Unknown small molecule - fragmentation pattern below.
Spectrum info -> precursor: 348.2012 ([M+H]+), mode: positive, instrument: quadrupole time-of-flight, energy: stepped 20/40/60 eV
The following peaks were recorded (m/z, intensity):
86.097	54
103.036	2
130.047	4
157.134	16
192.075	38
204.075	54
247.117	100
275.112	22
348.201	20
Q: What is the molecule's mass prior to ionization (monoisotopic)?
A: 347.1933
Q: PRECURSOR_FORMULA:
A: C15H25F3N5O+
Q: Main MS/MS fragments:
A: 247.117 C10H14F3N4+; 204.075 C8H9F3N3+; 86.097 C5H12N+
Q: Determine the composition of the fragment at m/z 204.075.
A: C8H9F3N3+
Q: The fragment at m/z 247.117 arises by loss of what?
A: C5H11NO
Q: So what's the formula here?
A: C15H24F3N5O
Q: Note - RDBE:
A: 5
Q: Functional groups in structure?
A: amide, secondary amine, trifluoromethyl
Q: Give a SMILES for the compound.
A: CCN(CC)C(=O)C(C)NCc1nnc2n1CC(C(F)(F)F)CC2
